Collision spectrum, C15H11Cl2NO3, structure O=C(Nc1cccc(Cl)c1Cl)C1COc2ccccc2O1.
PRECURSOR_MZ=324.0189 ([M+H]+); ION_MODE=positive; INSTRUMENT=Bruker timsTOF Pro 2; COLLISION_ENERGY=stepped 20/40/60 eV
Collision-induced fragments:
77.0387 9
79.0542 5
81.0335 4
107.0493 13
127.0186 6
135.0445 100
161.9878 9
CCS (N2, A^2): 166.4
